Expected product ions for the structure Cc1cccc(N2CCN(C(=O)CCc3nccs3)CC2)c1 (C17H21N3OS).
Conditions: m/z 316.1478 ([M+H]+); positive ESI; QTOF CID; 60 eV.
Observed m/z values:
98.006 557 C4H4NS+
112.022 999 C5H6NS+
119.074 29 C8H9N+
134.097 38 C9H12N+
140.017 222 C6H6NOS+
